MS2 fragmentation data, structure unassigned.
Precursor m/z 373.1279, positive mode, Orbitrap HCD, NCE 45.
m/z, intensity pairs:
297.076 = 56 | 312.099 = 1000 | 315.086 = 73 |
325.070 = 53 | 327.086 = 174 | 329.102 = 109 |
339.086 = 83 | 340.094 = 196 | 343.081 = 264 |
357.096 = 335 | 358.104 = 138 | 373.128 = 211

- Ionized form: [M+H]+
- Anyone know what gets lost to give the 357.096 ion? CH4
- State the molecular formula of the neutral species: C20H20O7
- double_bond_equivalents: 11
- Please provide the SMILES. COc1cc(OC)c2c(=O)c(OC)c(-c3ccc(OC)c(OC)c3)oc2c1
- Name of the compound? Quercetin pentamethyl ether
- What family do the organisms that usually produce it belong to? Zingiberaceae
